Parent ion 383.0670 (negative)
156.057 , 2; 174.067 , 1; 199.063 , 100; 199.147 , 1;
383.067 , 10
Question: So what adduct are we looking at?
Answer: [M-H]-
Question: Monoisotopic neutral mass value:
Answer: 384.0738
Question: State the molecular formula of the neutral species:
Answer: C17H13ClN6O3
Question: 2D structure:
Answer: Cn1c(=O)c2ccccc2n2c(CNc3ccc(Cl)c([N+](=O)[O-])c3)nnc12
Question: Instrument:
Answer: Bruker timsTOF Pro 2
Question: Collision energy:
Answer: 20 eV
Question: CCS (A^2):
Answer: 186.5
